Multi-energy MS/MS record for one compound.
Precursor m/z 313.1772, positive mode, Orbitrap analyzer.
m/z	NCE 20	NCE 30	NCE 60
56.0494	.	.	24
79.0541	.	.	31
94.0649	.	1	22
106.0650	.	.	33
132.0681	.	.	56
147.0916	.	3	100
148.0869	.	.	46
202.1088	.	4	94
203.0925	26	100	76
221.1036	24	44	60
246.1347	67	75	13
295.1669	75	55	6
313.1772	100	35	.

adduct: [M+H]+
fragments: 295.1669 C16H19N6+; 246.1347 C12H16N5O+; 203.0925 C10H11N4O+; 202.1088 C10H12N5+; 94.0649 C6H8N+; 79.0541 C6H7+; 56.0494 C3H6N+
formula: C16H20N6O
smiles: Cc1nn(C)c(C)c1-c1cc(C(=O)NCCn2cccc2)[nH]n1
